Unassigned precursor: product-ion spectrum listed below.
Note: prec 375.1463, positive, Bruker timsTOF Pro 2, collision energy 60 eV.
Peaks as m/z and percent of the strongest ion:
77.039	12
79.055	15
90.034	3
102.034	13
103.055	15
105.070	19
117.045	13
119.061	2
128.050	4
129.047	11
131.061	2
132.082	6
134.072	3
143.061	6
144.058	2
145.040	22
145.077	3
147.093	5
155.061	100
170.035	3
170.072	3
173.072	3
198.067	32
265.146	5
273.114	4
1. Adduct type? [M+H]+
2. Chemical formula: C21H18N4O3
3. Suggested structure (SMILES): CCc1ccc(-c2nn3c(CCC(=O)O)nc4ccccc4c3nc2=O)cc1
